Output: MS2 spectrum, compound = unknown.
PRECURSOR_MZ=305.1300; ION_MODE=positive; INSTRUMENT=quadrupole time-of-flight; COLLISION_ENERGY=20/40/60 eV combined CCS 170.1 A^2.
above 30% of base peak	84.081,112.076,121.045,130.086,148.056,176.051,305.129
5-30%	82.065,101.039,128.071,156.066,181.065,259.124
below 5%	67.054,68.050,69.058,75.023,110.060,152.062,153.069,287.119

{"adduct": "[M+H]+", "neutral_mass": "304.1223", "formula": "C16H17FN2O3", "groups": "carboxylic acid; amide; benzene ring; indole; pyrrolidine; aryl fluoride", "smiles": "Cc1ccc(F)c2[nH]c(C(=O)N3CCC(C)(C(=O)O)C3)cc12"}
